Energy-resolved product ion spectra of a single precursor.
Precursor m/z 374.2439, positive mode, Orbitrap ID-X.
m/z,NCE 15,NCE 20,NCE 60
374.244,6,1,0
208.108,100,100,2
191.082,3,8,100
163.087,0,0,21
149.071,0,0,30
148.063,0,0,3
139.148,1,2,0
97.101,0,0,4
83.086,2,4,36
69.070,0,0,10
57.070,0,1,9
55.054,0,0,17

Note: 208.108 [C10H14N3O2+] is the top peak at low CE, replaced by 191.082 [C10H11N2O2+] once the energy is high.
1. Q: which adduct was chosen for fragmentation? [M+H]+
2. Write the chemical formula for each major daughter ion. 208.108 C10H14N3O2+, 191.082 C10H11N2O2+, 163.087 C9H11N2O+, 149.071 C8H9N2O+, 83.086 C6H11+, 55.054 C4H7+
3. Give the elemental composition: C21H31N3O3
4. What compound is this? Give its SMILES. COc1ccc2c(c1)n(CCN)c(=O)n2C(=O)C1CC(C)CCC1C(C)C
